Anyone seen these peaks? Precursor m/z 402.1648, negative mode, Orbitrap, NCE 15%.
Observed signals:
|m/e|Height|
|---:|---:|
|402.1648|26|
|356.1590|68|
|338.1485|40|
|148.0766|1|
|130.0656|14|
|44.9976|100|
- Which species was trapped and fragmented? [M+HCOO]-
- State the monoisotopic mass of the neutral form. 357.1664
- Parent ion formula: C18H23F3N3O4-
- Note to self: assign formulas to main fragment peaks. 356.1590 C17H21F3N3O2-; 338.1485 C17H19F3N3O-; 130.0656 C9H8N-
- Fragment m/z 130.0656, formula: C9H8N-
- Detected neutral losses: CH2O2 (formic acid from the adduct) to 356.1590
- Chemical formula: C17H22F3N3O2
- Rings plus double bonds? 7
- Which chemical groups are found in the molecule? alcohol, tertiary amine, urea, benzene ring, pyrrolidine, trifluoromethyl
- Resolved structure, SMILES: O=C(NCC1CCN(CC(F)(F)F)C1)NC1c2ccccc2CC1O
